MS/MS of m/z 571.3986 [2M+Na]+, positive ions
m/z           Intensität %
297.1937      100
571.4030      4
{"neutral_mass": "274.2045", "formula": "C17H26N2O", "instrument": "Bruker timsTOF Pro 2", "collision_energy": "20 eV", "ccs": "259.8"}
